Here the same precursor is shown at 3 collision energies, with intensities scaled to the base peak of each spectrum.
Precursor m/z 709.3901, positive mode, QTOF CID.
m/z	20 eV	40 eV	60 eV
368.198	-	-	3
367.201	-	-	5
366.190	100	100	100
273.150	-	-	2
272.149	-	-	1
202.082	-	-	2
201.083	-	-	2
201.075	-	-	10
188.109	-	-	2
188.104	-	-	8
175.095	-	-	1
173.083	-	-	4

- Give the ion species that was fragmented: [2M+Na]+
- Formula: C18H25N5O2
- SMILES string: Cc1nc2n(n1)CCCC2NC(=O)NC(C)C(C)Oc1ccccc1
